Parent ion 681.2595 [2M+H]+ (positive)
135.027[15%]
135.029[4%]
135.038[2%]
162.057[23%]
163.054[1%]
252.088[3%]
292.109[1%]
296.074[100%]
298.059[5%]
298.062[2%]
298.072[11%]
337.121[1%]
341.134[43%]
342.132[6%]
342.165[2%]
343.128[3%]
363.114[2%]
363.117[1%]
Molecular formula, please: C19H20N2O2S. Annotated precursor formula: C38H41N4O4S2+. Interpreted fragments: 296.074 C17H14NO2S+, 162.057 C9H8NO2+, 135.027 C8H7S+. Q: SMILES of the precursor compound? Cc1ccc(NC(=O)C2CSc3ccccc32)c(C(=O)N(C)C)c1. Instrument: Bruker timsTOF Pro 2. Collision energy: stepped 20/40/60 eV. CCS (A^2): 247.4.
